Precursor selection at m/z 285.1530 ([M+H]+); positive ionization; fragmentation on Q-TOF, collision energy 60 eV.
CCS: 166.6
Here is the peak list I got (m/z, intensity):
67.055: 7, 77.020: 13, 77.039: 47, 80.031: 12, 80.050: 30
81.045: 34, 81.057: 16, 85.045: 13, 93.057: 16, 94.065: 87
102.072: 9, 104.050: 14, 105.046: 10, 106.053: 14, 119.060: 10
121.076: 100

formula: C13H18F2N4O
groups: urea, pyrrolidine, pyrazole
name: (2S)-2-(difluoromethyl)-N-(4,5,6,7-tetrahydro-1H-indazol-5-yl)pyrrolidine-1-carboxamide
smiles: O=C(NC1CCc2[nH]ncc2C1)N1CCCC1C(F)F
